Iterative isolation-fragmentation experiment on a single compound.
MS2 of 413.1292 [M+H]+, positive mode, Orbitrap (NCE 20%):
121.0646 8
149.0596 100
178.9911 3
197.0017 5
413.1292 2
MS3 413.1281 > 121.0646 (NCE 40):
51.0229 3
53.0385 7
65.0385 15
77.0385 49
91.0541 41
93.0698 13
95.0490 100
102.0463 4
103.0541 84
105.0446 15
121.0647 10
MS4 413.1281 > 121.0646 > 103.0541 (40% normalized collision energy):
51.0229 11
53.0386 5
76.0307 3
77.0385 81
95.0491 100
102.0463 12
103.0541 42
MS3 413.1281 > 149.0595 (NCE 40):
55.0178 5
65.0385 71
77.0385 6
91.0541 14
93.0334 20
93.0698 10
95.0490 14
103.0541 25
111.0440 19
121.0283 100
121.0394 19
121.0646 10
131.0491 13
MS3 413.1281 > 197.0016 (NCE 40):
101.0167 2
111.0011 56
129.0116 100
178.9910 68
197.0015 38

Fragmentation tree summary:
C20H21N4O4S+ -(C12H12N4O3S)-> C8H9O+ -(H2O)-> C8H7+
C20H21N4O4S+ -(C11H12N4O2S)-> C9H9O2+
{"formula": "C20H20N4O4S", "smiles": "CCOc1ccccc1C(=O)N1CCN(C(=O)c2cnc3sccn3c2=O)CC1"}
